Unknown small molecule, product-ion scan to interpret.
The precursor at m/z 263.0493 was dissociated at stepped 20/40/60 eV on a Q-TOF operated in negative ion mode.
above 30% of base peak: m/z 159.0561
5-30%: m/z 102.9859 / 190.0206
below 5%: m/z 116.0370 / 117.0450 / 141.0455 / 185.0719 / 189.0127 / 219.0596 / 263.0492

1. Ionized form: [M-H]-
2. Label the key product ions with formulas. 190.0206 C9H6N2OS-, 159.0561 C9H7N2O-, 102.9859 C3H3O2S-
3. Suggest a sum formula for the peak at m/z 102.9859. C3H3O2S-
4. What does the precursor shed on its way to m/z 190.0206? C3H5O2
5. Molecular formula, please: C12H12N2O3S
6. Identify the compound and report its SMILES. CC(SCc1nc2ccccc2c(=O)[nH]1)C(=O)O
